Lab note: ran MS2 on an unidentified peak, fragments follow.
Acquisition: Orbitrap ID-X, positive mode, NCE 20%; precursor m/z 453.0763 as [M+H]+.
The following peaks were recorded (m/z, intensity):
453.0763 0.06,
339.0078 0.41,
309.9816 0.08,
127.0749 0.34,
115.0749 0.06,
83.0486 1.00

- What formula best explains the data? C17H19F3N2O5S2
- Substructure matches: sulfonamide; piperidine; thiophene; trifluoromethyl
- Assigned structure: n1oc(C(F)(F)F)cc1-c1c(C)sc(C)c1S(=O)(=O)N1CCC2(CC1)OCCO2
